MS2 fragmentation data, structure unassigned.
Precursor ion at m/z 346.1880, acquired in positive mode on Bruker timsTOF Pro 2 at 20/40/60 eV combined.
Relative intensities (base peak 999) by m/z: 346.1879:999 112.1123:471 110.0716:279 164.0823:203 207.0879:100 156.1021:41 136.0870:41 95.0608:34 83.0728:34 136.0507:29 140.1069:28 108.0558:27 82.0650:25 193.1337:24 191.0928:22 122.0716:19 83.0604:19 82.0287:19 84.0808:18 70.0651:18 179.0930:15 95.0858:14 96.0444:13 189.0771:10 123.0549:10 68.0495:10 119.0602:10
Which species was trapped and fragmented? [M+H]+. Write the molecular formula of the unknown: C17H23N5O3. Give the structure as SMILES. CCCC12CCCN1C(=O)N(C1CCN(c3cnn(C)c3)C1=O)C2=O.
